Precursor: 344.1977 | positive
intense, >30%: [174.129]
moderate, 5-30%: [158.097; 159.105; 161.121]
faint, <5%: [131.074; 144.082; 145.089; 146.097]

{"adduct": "[M+H]+", "candidate_formulas": "C19H25N3O3 (+2.4 ppm), C16H29ClF3NO (+4.2 ppm), C17H22FN7 (-4.8 ppm), C16H29N3O3S (-7.4 ppm); 39 CHNOPSFCl formulas within 10 ppm", "formula": "C19H25N3O3", "fragments": "174.129 C12H16N+; 161.121 C11H15N+; 159.105 C11H13N+", "smiles": "COC1(c2nnc(CN3CCCc4ccc(C)c(C)c43)o2)CCOC1", "instrument": "Bruker timsTOF Pro 2", "collision_energy": "40 eV", "ccs": "187.4"}
